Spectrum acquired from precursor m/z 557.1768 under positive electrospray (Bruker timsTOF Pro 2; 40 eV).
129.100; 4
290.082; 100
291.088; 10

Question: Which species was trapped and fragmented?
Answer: [2M+Na]+
Question: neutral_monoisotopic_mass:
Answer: 267.0929
Question: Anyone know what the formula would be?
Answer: C13H17NO3S
